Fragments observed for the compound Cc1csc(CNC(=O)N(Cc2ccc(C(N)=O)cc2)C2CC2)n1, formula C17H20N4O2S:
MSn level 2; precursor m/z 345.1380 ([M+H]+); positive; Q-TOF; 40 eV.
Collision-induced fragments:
peak_mz	abundance
112.0220	999
134.0606	811
106.0655	501
155.0276	173
114.0176	62
191.1182	38
Ion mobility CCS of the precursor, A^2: 177.2
